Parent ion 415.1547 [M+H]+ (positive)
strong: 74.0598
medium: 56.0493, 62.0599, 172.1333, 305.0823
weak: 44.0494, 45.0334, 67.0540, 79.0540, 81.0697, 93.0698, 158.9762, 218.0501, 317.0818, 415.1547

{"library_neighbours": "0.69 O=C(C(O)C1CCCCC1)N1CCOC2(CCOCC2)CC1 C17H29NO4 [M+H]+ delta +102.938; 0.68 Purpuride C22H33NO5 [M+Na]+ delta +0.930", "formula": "C20H28Cl2N2O3", "precursor_ion": "C20H29Cl2N2O3+", "smiles": "CC(C)(CNC(=O)N1CCOC2(CCOCC2)CC1)c1ccc(Cl)c(Cl)c1", "instrument": "Orbitrap ID-X, MSn scans merged into one pseudo-MS2", "collision_energy": "NCE 20/30/40/60 merged"}
